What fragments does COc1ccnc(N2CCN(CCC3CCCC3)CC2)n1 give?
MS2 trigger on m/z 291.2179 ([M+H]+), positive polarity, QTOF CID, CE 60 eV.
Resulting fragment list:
(78.034 17)[C5H4N+] (81.045 15)[C4H5N2+] (83.061 44)[C4H7N2+] (93.045 23)[C5H5N2+]
(95.061 44)[C5H7N2+] (96.045 40) (107.048 17) (109.040 87)[C5H5N2O+]
(109.064 23) (111.056 15)[C5H7N2O+] (120.056 11)[C6H6N3+] (124.088 35)[C6H10N3+]
(136.051 34)[C6H6N3O+] (137.059 23)[C6H7N3O+] (138.066 12)[C6H8N3O+] (150.067 15)[C7H8N3O+]
(150.104 10)[C8H12N3+] (152.082 100)[C7H10N3O+] (162.067 13)[C8H8N3O+] (178.098 34)[C9H12N3O+]
